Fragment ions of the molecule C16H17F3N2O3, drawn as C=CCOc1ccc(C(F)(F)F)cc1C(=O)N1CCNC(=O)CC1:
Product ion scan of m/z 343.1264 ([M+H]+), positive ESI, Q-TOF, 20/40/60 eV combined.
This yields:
intense (30-100%):
229.0476 [C11H8F3O2+]
moderate (5-30%):
97.0759 [C5H9N2+],98.0601 [C5H8NO+],115.0869 [C5H11N2O+],133.0450,153.0516,165.0511 [C10H7F2+],189.0162 [C8H4F3O2+],201.0160 [C9H4F3O2+],201.0526 [C10H8F3O+],232.0582 [C10H9F3NO2+],343.1259 [C16H18F3N2O3+]
CCS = 173.7
